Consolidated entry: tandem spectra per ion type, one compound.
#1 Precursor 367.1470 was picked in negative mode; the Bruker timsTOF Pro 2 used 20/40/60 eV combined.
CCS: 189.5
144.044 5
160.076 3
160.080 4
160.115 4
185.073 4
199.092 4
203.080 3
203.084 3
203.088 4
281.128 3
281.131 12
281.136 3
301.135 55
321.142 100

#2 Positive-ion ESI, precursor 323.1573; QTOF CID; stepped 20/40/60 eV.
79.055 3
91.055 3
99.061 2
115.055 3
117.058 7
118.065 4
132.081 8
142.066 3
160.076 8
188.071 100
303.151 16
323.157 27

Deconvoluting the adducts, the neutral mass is 322.1488 from 367.1470 as [M+HCOO]-; 322.1500 from 323.1573 as [M+H]+.
Formula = C17H20F2N2O2
Fragments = from the [M+HCOO]- precursor, 321.142 C17H19F2N2O2-; 301.135 C17H18FN2O2-; 281.128 C17H17N2O2-; 203.088 C13H12FO-; 144.044 C9H6NO-
Smiles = CN1C(=O)CCc2cc(C(=O)NCC3CCCC3(F)F)ccc21
